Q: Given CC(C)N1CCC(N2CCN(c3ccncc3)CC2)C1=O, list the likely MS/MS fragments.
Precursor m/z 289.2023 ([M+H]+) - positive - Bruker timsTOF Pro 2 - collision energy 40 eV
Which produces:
72.0815|12%
80.0501|13%
93.0579|36%
94.0656|16%
107.0616|28%
108.0684|22%
121.0765|100%
135.0922|5%
161.0955|6%
162.1030|8%
163.1111|5%
169.1341|10%
190.1343|59%
195.1502|5%
247.1560|22%
289.2031|88%
